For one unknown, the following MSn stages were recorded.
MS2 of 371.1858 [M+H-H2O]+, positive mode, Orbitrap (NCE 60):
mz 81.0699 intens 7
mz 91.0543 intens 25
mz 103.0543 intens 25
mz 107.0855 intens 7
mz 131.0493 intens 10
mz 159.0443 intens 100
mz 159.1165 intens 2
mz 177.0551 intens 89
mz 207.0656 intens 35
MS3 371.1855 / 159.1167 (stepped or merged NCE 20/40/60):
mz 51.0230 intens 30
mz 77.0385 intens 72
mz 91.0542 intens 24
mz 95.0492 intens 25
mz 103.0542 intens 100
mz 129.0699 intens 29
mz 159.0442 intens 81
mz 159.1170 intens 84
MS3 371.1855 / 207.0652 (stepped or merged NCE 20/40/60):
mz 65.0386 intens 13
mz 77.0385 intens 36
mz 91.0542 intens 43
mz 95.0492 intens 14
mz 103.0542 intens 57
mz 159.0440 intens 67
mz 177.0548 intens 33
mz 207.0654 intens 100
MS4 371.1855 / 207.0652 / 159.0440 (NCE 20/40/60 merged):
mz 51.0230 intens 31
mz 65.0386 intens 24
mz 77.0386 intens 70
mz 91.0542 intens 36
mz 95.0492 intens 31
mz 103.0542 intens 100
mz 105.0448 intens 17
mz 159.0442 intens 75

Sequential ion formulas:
C22H27O5+, minus C10H12O5 gives C12H15+
C22H27O5+, minus C11H16O gives C11H11O4+, minus CH4O2 gives C10H7O2+
- what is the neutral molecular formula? C22H28O6
- Which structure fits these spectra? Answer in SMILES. COc1c(C)c2c(c(O)c1CC=C(C)CCC=C(C)CCC(=O)O)C(=O)OC2
- Name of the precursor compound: Mycophenolic acid IV
